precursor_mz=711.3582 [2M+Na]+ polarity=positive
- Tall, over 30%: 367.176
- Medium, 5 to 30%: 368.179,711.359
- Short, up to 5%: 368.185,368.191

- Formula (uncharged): C18H24N4O3
- Instrument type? Bruker timsTOF Pro 2
- Collision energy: 20 eV
- Collision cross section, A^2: 290.7
